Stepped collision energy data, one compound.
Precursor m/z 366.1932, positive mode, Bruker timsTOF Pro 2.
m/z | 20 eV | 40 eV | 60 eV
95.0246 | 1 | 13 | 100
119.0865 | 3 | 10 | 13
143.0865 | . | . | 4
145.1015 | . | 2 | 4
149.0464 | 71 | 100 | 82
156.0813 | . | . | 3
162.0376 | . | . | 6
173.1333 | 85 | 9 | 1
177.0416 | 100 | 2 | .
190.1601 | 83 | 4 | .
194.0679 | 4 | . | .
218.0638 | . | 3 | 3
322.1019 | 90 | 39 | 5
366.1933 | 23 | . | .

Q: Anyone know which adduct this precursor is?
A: [M+H]+
Q: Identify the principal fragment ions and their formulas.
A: 190.1601 C13H20N+; 177.0416 C7H5N4O2+; 173.1333 C13H17+; 149.0464 C6H5N4O+; 119.0865 C9H11+
Q: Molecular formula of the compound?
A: C20H23N5O2
Q: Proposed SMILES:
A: C1CCN(C(=O)Cn2ncn3nccc3c2=O)C(c2cccc(C)c2C)C1
